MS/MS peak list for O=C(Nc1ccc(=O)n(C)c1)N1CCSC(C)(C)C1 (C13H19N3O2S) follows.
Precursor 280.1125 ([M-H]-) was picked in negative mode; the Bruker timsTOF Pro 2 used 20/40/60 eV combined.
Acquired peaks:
{107.024 <6> C5H3N2O- / 108.032 <64> C5H4N2O- / 123.057 <48> C6H7N2O- / 130.069 <100> C6H12NS- / 192.078 <14> C9H10N3O2- / 220.110 <33> C11H14N3O2-}
